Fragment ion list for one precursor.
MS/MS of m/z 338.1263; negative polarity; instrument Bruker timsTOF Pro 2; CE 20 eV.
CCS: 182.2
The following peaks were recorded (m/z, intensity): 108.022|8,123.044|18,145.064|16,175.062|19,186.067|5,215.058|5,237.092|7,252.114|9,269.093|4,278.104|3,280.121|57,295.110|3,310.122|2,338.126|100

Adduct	[M-H]-
Formula	C17H17N5O3
Smiles	COc1ccccc1OCC(=O)Nc1cccc(-n2nnnc2C)c1
Name	2-(2-methoxyphenoxy)-N-[3-(5-methyl-1H-1,2,3,4-tetrazol-1-yl)phenyl]acetamide
